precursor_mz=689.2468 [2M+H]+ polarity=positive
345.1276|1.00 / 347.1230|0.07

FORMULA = C18H20N2O3S
INSTRUMENT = Bruker timsTOF Pro 2
COLLISION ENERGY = 20 eV
CCS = 243.8
